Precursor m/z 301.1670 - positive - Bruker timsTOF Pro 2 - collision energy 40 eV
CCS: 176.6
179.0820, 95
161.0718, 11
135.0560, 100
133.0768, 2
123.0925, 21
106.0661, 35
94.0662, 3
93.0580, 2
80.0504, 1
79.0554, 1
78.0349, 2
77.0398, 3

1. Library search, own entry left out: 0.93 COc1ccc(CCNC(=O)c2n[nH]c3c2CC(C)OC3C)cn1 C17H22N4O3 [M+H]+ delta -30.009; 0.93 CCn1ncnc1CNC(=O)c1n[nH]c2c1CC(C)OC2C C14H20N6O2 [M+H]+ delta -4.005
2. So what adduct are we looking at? [M+H]+
3. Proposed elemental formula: C16H20N4O2
4. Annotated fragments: 179.0820 C9H11N2O2+, 161.0718 C9H9N2O+, 135.0560 C7H7N2O+, 123.0925 C7H11N2+, 106.0661 C7H8N+, 94.0662 C6H8N+
5. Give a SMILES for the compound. c1cncc(CCNC(=O)c2n[nH]c3c2CC(C)OC3C)c1
